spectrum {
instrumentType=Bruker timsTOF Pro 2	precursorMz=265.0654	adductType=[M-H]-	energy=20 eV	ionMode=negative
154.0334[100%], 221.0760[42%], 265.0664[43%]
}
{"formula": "C12H14N2O3S", "fragments": "221.0760 C11H13N2OS-; 154.0334 C7H8NOS-", "name": "(2R)-1-(2-cyclopropyl-1,3-thiazole-4-carbonyl)pyrrolidine-2-carboxylic acid", "smiles": "O=C(O)C1CCCN1C(=O)c1csc(C2CC2)n1"}
